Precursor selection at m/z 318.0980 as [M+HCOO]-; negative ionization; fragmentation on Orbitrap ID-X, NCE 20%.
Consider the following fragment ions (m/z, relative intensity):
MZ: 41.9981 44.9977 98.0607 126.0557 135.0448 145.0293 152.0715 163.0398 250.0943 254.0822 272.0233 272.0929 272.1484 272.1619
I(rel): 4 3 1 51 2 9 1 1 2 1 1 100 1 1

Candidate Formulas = C15H15NO4 (-1.1 ppm), C7H17ClFN5O3 (-2.2 ppm), C8H12FN7O3 (+4.5 ppm), C10H18F3NO2S (-4.5 ppm); 13 CHNOPSFCl formulas within 5 ppm
Formula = C15H15NO4
Precursor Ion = C16H16NO6-
Fragments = 272.0929 C15H14NO4-, 145.0293 C9H5O2-, 126.0557 C6H8NO2-, 41.9981 CNO-
Neutral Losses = CH2O2 (formic acid from the adduct) to 272.0929
Smiles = O=C(NCC1(O)CCC1)c1cc(=O)c2ccccc2o1
Name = N-[(1-hydroxycyclobutyl)methyl]-4-oxo-4H-chromene-2-carboxamide
